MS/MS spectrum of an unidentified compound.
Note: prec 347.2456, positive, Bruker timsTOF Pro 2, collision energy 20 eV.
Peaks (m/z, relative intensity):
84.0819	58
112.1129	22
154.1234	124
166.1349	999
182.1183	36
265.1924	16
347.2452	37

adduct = [M+H]+
formula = C19H30N4O2
smiles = CC(=O)NC1(C(=O)N2CCCC2Cn2cc(C)cn2)CCC(C)CC1
